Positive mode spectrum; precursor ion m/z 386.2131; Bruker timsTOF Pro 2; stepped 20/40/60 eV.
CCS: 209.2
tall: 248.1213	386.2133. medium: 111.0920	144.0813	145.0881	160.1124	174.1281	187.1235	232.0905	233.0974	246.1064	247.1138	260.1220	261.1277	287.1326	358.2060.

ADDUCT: [M+H]+
FORMULA: C19H27N7S
SMILES: CCCCn1nnnc1CSc1nnc(-c2ccc(C(C)(C)C)cc2)n1C
